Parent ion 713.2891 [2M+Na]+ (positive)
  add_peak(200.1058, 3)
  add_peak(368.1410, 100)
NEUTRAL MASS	345.1511
FORMULA	C18H23N3O2S
INSTRUMENT	Bruker timsTOF Pro 2
COLLISION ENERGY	20/40/60 eV combined
CCS	257.2
